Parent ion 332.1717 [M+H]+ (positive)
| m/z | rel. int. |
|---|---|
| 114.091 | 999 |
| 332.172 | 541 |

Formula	C16H21N5O3
Rdbe	9
Smiles	C(Cn1cc(NC(=O)c2cc(C3CC3)on2)cn1)N1CCOCC1
Instrument	Orbitrap ID-X
Collision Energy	20% (normalized)
